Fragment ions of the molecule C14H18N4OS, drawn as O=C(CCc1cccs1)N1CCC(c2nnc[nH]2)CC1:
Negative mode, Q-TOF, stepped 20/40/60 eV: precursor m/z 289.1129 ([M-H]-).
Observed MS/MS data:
```text
94.0409 5 = C4H4N3-
107.0486 5 = C7H7O-
122.0723 2 = C6H8N3-
149.0832 10 = C7H9N4-
151.0990 100 = C7H11N4-
289.1128 39 = C14H17N4OS-
```
CCS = 176.1
